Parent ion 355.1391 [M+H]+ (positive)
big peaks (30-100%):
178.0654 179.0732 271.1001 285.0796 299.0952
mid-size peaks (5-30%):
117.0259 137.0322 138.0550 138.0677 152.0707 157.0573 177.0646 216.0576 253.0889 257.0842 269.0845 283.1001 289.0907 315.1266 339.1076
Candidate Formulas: C11H15FN10O3 (+1.6 ppm), C17H21F2N2O2P (+2.7 ppm), C16H17F3N4O2 (+4.1 ppm), C15H27FO4S2 (-4.7 ppm), C14H14N10O2 (+4.8 ppm); 40 CHNOPSFCl formulas within 5 ppm
Formula: C16H17F3N4O2
Smiles: COc1ccc(Nc2ncc(C(F)(F)F)c(NC3CC3)n2)cc1OC
Instrument: Orbitrap ID-X
Collision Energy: NCE 60%
